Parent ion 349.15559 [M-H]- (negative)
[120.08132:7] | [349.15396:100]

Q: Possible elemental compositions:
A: C21H22N2O3 (-0.5 ppm), C12H24FN6O3P (-0.8 ppm), C16H23ClN6O (+1.9 ppm), C21H25ClF2 (+4.5 ppm); 27 CHNOPSFCl formulas within 5 ppm
Q: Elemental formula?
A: C21H22N2O3
Q: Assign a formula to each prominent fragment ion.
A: 120.08132 C8H10N-
Q: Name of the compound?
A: Paquinimod
Q: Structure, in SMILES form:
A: CCc1cccc2c1c(O)c(C(=O)N(CC)c1ccccc1)c(=O)n2C
Q: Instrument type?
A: Orbitrap ID-X
Q: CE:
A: NCE 20%
